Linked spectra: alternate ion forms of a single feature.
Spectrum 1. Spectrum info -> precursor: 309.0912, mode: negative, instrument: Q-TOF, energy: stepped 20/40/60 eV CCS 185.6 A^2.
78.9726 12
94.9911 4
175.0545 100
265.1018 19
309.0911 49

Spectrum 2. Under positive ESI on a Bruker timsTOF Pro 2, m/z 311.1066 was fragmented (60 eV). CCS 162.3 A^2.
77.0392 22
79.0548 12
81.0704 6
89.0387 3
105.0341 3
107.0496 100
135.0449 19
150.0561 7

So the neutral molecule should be 310.0985 from 309.0912 as [M-H]-; 310.0993 from 311.1066 as [M+H]+.
Formula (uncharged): C14H18N2O4S
Major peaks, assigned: from the [M-H]- precursor, 265.1018 C13H17N2O2S-; 175.0545 C6H11N2O2S-; 94.9911 H3N2O2S-; 78.9726 HNO2S-
Output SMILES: O=C(O)c1ccc(CNS(=O)(=O)N2CC3CCC2C3)cc1
Compound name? 4-[({2-azabicyclo[2.2.1]heptane-2-sulfonyl}amino)methyl]benzoic acid
